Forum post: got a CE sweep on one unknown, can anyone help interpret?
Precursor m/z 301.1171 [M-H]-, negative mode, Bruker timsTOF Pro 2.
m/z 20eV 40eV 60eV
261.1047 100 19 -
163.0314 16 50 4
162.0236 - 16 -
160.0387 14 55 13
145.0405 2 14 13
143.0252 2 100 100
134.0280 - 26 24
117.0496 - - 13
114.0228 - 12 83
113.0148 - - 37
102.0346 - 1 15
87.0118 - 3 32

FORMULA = C14H17F3N2O2
SMILES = CC1(C)OCCC1NC(=O)Cc1cnccc1C(F)(F)F
